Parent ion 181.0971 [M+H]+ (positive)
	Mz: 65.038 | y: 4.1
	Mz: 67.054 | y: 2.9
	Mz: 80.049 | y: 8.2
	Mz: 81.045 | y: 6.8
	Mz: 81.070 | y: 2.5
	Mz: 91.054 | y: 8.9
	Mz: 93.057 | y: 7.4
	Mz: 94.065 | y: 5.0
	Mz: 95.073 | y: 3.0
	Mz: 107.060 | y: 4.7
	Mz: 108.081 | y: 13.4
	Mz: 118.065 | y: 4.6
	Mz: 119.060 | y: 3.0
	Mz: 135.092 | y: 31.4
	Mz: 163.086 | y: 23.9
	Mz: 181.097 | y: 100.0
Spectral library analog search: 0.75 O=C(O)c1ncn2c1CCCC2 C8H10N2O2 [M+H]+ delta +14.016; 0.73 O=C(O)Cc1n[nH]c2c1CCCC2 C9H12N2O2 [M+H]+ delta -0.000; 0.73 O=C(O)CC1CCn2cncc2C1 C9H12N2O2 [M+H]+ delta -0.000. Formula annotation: C9H12N2O2. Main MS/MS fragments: 163.086 C9H11N2O+, 135.092 C8H11N2+, 119.060 C7H7N2+, 118.065 C8H8N+, 107.060 C6H7N2+, 93.057 C6H7N+, 81.045 C4H5N2+. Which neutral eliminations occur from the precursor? H2O (water) to 163.086, CH2O2 (formic acid (or H2O + CO)) to 135.092. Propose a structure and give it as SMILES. O=C(O)c1n[nH]c2c1CCCCC2. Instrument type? Orbitrap ID-X, MSn scans merged into one pseudo-MS2. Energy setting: stepped or merged NCE 20/40/45/60.
